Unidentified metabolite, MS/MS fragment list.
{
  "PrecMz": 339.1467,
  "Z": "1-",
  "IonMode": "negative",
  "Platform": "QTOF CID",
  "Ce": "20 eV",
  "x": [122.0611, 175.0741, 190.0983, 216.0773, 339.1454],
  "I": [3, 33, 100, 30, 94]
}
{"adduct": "[M-H]-", "fragments": "216.0773 C11H10N3O2-, 190.0983 C10H12N3O-", "formula": "C18H20N4O3", "rdbe": "11", "name": "N-(3-methoxyphenyl)-2-{1,4,6-trimethyl-3-oxo-1H,2H,3H-pyrazolo[3,4-b]pyridin-5-yl}acetamide", "smiles": "COc1cccc(NC(=O)Cc2c(C)nc3c(c2C)c(=O)[nH]n3C)c1"}
